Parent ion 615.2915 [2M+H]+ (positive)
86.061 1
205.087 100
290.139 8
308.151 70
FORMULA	C16H21NO5
GROUPS	carboxylic acid, amide, benzene ring
NAME	3-(N-methyl-1-{3-[(oxolan-2-yl)methoxy]phenyl}formamido)propanoic acid
SMILES	c1cc(OCC2CCCO2)cc(C(=O)N(C)CCC(=O)O)c1
INSTRUMENT	Bruker timsTOF Pro 2
COLLISION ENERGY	40 eV
CCS	230.2
